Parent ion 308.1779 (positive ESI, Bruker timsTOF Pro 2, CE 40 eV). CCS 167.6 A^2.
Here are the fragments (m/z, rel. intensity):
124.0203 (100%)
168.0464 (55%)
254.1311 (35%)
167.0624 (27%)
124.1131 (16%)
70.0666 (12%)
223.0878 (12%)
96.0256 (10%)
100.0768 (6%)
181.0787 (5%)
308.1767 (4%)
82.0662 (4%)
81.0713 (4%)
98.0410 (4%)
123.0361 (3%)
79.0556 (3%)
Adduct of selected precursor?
[M+H]+
Computed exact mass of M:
307.1696
Identify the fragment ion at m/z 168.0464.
C8H7FNO2+
What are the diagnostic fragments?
100.0768 = methylene-morpholinium
What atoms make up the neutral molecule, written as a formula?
C16H22FN3O2
Ring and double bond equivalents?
7
Structure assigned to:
(cyclopropylmethyl)({[4-(3-fluoropyridine-4-carbonyl)morpholin-2-yl]methyl})methylamine
Molecular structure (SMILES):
CN(CC1CC1)CC1CN(C(=O)c2ccncc2F)CCO1
